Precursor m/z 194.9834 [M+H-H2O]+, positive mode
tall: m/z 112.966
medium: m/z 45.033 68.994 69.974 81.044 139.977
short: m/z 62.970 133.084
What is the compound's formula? C5H3F3N2O2S
Major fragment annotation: 68.994 CF3+
Structural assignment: Nc1nc(C(=O)O)c(C(F)(F)F)s1
Which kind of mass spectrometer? Orbitrap ID-X
Which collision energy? 60% (normalized)
